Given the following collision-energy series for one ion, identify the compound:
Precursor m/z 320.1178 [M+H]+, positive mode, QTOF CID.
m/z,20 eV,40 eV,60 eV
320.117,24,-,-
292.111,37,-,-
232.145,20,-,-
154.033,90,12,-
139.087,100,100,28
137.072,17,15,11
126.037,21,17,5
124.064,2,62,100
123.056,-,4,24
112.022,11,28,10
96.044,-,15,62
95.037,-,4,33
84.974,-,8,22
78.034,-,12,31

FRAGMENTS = 139.087 C7H11N2O+, 137.072 C7H9N2O+, 123.056 C6H7N2O+, 96.044 C5H6NO+, 78.034 C5H4N+
FORMULA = C14H17N5O2S
SMILES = CN(C)c1ncccc1OC1CCN(C(=O)c2cnns2)C1
